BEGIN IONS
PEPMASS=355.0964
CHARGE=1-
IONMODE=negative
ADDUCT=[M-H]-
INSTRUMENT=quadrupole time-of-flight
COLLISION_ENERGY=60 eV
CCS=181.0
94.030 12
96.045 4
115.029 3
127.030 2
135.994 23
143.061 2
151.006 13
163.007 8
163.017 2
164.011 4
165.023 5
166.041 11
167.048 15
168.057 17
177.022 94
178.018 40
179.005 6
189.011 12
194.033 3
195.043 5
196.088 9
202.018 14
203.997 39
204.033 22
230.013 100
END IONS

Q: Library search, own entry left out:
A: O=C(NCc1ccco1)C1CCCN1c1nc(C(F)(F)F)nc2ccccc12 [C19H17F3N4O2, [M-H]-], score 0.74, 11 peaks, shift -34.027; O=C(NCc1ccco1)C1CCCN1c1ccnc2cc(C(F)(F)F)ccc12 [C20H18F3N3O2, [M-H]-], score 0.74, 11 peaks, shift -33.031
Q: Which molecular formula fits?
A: C18H17ClN4O2
Q: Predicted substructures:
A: amide, benzene ring, pyrrolidine, furan, pyrimidine, aryl chloride
Q: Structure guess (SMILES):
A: c12cc(Cl)ccc1c(N1CCCC1C(=O)NCc1ccco1)ncn2
